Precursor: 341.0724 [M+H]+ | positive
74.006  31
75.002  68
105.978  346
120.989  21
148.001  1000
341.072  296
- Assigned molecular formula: C11H15F3N4OS2
- Predicted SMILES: CSc1nsc(NC(=O)NC2CCCC(C(F)(F)F)C2)n1
- Instrument: Bruker timsTOF Pro 2
- CE: 20/40/60 eV combined
- Collision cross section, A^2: 177.8
